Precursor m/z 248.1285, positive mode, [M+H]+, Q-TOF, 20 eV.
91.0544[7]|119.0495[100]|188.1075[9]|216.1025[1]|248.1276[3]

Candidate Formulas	C7H17N7OS (-1.2 ppm), C14H17NO3 (+1.5 ppm), C12H19F2NS (+2.4 ppm), C8H18N5O2P (+5.7 ppm); 9 CHNOPSFCl formulas within 10 ppm
Formula	C14H17NO3
Fragments	188.1075 C12H14NO+; 119.0495 C8H7O+; 91.0544 C7H7+
Groups	ester, amide, methoxy, benzene ring, pyrrolidine
Smiles	COC(=O)C1CCCN1C(=O)c1cccc(C)c1
Name	methyl (2R)-1-(3-methylbenzoyl)pyrrolidine-2-carboxylate
